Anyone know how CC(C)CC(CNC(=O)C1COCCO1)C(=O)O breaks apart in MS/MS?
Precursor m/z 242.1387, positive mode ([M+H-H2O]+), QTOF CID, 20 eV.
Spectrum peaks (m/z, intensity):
> 30 %: m/z 93.0702 [C7H9+]; 111.0812 [C7H11O+]; 242.1393 [C12H20NO4+]
5–30 %: m/z 83.0859 [C6H11+]; 91.0554 [C7H7+]; 100.1111 [C6H14N+]; 128.1073 [C7H14NO+]; 144.0673 [C6H10NO3+]; 155.1078 [C9H15O2+]
≤ 5 %: m/z 72.0814 [C4H10N+]; 83.0489 [C5H7O+]; 116.0711 [C5H10NO2+]; 168.1026 [C9H14NO2+]; 180.1025 [C10H14NO2+]; 180.1381 [C11H18NO+]
